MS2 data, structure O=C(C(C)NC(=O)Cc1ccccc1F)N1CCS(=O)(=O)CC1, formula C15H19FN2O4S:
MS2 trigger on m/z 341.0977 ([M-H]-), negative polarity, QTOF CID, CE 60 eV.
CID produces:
strong (>30%): 113.0714 [C5H9N2O-] 109.0452 [C7H6F-]
medium (5-30%): 116.0511 [C8H6N-] 90.9878 [C2H3O2S-] 78.9873 [CH3O2S-] 158.0608 [C10H8NO-] 132.0442 [C8H6NO-] 111.0555 [C5H7N2O-] 113.0765 63.9629 [O2S-] 86.0613 [C4H8NO-] 113.0341 [C4H5N2O2-]
